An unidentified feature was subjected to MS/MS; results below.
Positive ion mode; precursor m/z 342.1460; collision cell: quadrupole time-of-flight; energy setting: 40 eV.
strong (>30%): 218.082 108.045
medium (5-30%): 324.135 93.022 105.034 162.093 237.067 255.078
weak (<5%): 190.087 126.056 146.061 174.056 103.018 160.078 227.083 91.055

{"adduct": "[M+H]+", "formula": "C18H19N3O4", "smiles": "COc1cccc(NC(=O)c2ccc(C(=O)N3CCOCC3)cc2)n1", "name": "N-(6-methoxypyridin-2-yl)-4-(morpholine-4-carbonyl)benzamide"}
